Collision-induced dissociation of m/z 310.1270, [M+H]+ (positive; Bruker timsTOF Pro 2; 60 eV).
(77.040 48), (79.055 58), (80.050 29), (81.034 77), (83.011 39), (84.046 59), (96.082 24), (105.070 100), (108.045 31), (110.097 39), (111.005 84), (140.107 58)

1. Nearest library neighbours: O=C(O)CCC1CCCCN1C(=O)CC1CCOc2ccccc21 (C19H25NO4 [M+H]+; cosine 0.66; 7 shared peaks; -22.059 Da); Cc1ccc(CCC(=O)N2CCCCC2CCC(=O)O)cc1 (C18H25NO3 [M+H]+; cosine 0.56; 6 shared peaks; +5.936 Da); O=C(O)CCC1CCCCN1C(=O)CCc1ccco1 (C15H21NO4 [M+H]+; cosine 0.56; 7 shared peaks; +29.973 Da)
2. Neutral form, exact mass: 309.1188
3. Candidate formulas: C13H18F3NO4 (+3.0 ppm), C11H20F5NOS (+3.7 ppm), C10H19N3O8 (+8.1 ppm), C8H16F5N5O2 (-8.7 ppm); 30 CHNOPSFCl formulas within 10 ppm
4. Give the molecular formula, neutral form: C13H18F3NO4
5. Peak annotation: 140.107 C8H14NO+; 111.005 C3H2F3O+; 110.097 C7H12N+; 105.070 C8H9+; 84.046 C4H6NO+
6. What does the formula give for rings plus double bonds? 4
7. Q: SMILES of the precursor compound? COC(=O)C1CC2C(CCC(C)N2C(=O)CC(F)(F)F)O1
